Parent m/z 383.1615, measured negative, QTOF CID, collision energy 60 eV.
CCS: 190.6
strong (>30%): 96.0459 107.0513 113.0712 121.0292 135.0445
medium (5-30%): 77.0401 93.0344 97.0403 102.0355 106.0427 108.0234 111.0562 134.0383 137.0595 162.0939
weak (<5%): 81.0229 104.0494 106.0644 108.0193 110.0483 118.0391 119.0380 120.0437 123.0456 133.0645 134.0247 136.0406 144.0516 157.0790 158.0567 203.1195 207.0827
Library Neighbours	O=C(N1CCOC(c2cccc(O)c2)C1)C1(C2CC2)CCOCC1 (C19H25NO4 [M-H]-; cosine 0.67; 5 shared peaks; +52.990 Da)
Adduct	[M-H]-
Formula	C21H24N2O5
Name	4-{[2-(8-methoxy-2,3,4,5-tetrahydro-1,4-benzoxazepin-4-yl)propanamido]methyl}benzoic acid
Smiles	c1cc(CNC(=O)C(C)N2CCOc3cc(OC)ccc3C2)ccc1C(=O)O
